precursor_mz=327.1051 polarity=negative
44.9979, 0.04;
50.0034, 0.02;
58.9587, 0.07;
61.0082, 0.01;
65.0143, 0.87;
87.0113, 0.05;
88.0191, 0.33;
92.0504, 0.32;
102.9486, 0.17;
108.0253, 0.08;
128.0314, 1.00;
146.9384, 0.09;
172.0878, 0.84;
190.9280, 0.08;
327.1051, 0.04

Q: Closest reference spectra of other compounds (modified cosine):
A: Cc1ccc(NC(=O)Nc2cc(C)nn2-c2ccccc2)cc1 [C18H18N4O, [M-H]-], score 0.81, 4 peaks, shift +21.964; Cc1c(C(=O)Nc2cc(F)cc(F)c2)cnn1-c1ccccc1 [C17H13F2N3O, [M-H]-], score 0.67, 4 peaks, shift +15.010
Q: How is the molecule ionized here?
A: [M-H]-
Q: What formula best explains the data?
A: C17H14F2N4O
Q: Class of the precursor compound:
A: Azoles / Pyrazoles
Q: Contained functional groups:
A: urea, benzene ring, pyrazole, aryl fluoride
Q: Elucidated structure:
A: Cc1cc(NC(=O)Nc2ccc(F)c(F)c2)n(-c2ccccc2)n1
Q: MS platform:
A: Orbitrap ID-X, MSn scans merged into one pseudo-MS2
Q: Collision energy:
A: stepped or merged NCE 15/20/40/60
